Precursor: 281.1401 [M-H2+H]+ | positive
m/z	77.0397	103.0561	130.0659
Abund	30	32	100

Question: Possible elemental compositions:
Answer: C16H18N4O (+1.5 ppm), C12H23FO6 (+2.2 ppm), C15H23ClN2O (-5.0 ppm), C15H22O5 (+6.2 ppm); 19 CHNOPSFCl formulas within 10 ppm
Question: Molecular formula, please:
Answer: C16H18N4O
Question: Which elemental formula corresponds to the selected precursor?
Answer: C16H17N4O+
Question: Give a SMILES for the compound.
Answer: O=C(C1Cc2ccccc2CN1)N1CCc2[nH]ncc2C1
Question: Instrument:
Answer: Bruker timsTOF Pro 2
Question: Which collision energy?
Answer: 60 eV
Question: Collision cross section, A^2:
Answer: 166.1
